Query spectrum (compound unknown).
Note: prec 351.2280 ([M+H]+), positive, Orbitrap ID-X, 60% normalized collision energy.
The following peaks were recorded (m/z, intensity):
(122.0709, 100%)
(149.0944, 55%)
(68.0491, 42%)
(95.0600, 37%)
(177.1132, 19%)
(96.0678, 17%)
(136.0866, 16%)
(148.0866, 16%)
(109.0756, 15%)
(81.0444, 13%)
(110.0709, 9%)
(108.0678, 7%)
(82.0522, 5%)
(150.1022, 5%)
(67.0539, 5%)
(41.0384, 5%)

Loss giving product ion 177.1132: C11H14N2. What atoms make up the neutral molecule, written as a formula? C20H26N6. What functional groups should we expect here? tertiary amine; benzene ring; imidazole. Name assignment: 2-tert-butyl-1-[1-({5H,6H,7H-pyrrolo[2,1-c][1,2,4]triazol-3-yl}methyl)azetidin-3-yl]-1H-1,3-benzodiazole. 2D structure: C1(n2c(C(C)(C)C)nc3ccccc32)CN(Cc2nnc3n2CCC3)C1.
